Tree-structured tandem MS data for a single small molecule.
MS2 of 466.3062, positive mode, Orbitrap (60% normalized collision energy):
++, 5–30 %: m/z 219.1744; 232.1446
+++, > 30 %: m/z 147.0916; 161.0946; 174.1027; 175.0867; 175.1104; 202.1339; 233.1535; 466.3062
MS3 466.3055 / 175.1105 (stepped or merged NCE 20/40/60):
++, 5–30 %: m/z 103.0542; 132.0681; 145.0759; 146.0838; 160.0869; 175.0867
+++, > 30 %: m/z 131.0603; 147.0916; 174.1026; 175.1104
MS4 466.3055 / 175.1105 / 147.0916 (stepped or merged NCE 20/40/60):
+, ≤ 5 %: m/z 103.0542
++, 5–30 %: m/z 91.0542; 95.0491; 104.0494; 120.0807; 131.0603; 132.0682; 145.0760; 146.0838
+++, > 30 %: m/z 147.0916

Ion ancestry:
C28H40N3O3+, minus C18H27O3 gives C10H13N3+, minus CH2N gives C9H11N2+
{"adduct": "[M+H]+", "formula": "C28H39N3O3", "class": "Organic oxygen compounds > Organooxygen compounds > Carbonyl compounds", "smiles": "Cc1cc2nc(NCCCO)n(CC(=O)c3cc(C(C)(C)C)c(O)c(C(C)(C)C)c3)c2cc1C"}
